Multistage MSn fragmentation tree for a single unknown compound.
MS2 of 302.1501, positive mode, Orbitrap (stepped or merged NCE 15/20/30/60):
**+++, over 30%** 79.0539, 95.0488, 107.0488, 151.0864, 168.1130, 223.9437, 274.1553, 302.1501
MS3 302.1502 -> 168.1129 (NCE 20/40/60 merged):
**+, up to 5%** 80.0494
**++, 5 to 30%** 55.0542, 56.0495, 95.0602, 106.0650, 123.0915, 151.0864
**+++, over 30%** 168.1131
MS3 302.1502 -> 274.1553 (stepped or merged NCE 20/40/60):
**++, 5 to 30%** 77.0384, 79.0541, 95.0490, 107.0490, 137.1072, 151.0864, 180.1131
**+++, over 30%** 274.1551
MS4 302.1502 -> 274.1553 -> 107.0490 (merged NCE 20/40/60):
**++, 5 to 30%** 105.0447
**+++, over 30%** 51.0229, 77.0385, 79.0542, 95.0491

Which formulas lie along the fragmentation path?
C16H20N3O3+ -(C8H6O2)-> C8H14N3O+
C16H20N3O3+ -(CO)-> C15H20N3O2+ -(C8H13N3O)-> C7H7O+
Precursor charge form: [M+H]+
Elemental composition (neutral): C16H19N3O3
Report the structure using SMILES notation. c1ccccc1OCC(=O)N1CCC(c2cc(N)on2)CC1
State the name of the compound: 1-[4-(5-AMINO-1,2-OXAZOL-3-YL)PIPERIDIN-1-YL]-2-PHENOXYETHAN-1-ONE
